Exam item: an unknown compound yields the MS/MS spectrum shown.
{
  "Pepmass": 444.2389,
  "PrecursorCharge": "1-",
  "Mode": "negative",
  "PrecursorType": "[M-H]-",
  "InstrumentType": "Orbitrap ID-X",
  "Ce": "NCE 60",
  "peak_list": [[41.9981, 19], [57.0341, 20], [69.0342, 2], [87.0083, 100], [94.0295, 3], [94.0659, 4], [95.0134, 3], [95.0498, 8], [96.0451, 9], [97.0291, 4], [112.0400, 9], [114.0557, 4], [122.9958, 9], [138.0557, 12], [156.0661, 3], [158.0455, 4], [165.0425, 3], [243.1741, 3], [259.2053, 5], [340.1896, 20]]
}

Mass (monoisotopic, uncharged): 445.2464. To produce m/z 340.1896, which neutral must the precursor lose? C4H8O3. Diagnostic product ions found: 41.9981 = cyanate. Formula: C25H35NO6. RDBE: 9. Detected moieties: carboxylic acid, lactam, ketone, alcohol. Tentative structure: CC=C(C)C1C=CC2CC(C)CC(C)C2C1C(O)=C1C(=O)NC(CC(C)(O)C(=O)O)C1=O.
